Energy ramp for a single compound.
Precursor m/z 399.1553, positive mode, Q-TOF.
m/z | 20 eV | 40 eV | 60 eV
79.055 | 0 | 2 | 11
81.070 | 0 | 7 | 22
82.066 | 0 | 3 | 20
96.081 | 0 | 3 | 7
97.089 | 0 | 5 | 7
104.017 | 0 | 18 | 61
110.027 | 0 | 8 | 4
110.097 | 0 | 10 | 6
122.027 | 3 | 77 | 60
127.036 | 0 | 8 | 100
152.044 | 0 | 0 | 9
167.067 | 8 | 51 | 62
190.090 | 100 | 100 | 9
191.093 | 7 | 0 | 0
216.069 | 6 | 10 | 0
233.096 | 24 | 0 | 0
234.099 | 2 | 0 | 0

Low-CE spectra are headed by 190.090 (C8H16NO2S+); high-CE spectra are headed by 127.036 (C7H5F2+).
ADDUCT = [M+H]+
FORMULA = C19H24F2N2O3S
SMILES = O=C(NC1CCCc2c(F)cc(F)cc21)N1CCC2(CCC2)S(=O)(=O)CC1
